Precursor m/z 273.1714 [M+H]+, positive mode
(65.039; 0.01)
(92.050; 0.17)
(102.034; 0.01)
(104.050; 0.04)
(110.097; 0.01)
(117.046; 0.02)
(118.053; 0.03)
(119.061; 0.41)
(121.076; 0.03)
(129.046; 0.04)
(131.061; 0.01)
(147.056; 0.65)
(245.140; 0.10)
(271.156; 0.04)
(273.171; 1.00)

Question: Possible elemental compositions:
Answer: C7H22ClFN8 (+0.5 ppm), C15H20N4O (+1.5 ppm), C15H28S2 (+3.2 ppm), C14H25ClN2O (-5.2 ppm), C8H17FN10 (+7.2 ppm); 10 CHNOPSFCl formulas within 10 ppm
Question: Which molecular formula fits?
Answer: C15H20N4O
Question: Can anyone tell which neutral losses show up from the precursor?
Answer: C2H4 (ethylene) to 245.140
Question: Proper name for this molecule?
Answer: 6-{1H,2H,3H-pyrrolo[2,3-b]pyridine-4-carbonyl}-6-azaspiro[3.4]octan-8-amine
Question: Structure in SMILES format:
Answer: NC1CN(C(=O)c2ccnc3c2CCN3)CC12CCC2
Question: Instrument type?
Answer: Bruker timsTOF Pro 2
Question: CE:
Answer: stepped 20/40/60 eV
Question: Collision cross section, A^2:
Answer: 169.6
